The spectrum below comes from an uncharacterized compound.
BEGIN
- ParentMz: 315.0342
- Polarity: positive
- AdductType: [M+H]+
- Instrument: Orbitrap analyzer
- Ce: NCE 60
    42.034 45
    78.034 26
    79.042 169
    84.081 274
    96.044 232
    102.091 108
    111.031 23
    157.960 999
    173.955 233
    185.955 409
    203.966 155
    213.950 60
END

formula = C12H15BrN2O3
name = 5-bromo-1-[2-(3-ethyl-3-hydroxyazetidin-1-yl)-2-oxoethyl]-1,2-dihydropyridin-2-one
smiles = CCC1(O)CN(C(=O)Cn2cc(Br)ccc2=O)C1
